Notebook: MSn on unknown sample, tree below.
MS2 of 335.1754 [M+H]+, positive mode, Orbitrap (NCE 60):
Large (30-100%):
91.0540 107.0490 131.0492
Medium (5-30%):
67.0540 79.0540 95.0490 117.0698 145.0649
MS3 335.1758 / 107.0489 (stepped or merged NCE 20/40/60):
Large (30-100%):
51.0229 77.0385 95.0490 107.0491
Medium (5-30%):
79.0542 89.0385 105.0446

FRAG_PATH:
C21H23N2O2+, minus C14H16N2O gives C7H7O+
Predicted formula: C21H22N2O2. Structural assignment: N#Cc1ccc(OCCNC2CC3(CCC3)Oc3ccccc32)cc1.
